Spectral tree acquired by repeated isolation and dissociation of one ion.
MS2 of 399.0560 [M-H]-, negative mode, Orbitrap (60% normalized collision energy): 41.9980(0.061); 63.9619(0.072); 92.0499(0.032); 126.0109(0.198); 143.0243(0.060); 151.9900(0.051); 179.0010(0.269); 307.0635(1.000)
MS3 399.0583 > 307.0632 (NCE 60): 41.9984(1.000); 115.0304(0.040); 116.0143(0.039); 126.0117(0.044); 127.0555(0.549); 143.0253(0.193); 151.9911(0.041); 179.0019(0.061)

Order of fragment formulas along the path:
C20H16ClN2O3S- -(C2H4O2S)-> C18H12ClN2O-
- Top-ranked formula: C20H17ClN2O3S
- Inferred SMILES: O=C(Nc1ccc(Cl)c(N2CCCS2(=O)=O)c1)c1cccc2ccccc12
